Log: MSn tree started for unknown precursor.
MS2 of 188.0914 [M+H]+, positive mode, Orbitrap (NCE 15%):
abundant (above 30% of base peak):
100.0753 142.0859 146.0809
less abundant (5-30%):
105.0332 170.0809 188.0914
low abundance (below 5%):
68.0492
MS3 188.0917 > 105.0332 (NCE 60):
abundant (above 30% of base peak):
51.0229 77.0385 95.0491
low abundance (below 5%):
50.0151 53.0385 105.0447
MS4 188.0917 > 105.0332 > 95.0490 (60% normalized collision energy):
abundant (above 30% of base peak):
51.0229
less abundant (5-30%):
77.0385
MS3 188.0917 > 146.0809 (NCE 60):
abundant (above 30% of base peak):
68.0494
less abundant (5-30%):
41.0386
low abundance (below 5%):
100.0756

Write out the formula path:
C8H14NO4+ -(C2H2O)-> C6H12NO3+
{"formula": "C8H13NO4", "smiles": "COC1CC(C(=O)O)N(C(C)=O)C1", "name": "(2R,4S)-1-acetyl-4-methoxypyrrolidine-2-carboxylic acid"}
